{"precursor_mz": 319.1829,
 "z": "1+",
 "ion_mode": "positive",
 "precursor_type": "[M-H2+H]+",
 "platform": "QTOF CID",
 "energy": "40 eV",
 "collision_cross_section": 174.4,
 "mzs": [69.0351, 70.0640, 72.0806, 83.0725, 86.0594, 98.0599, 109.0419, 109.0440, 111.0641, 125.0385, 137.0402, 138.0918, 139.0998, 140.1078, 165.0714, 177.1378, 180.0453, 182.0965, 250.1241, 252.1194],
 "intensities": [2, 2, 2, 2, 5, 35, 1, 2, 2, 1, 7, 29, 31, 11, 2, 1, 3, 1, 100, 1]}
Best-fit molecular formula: C18H25FN2O2
Major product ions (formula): 250.1241 C14H17FNO2+, 140.1078 C8H14NO+, 139.0998 C8H13NO+, 138.0918 C8H12NO+, 98.0599 C5H8NO+
Molecular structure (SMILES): CC(C)C1NCCC1C(=O)N1CCC(Oc2cccc(F)c2)C1
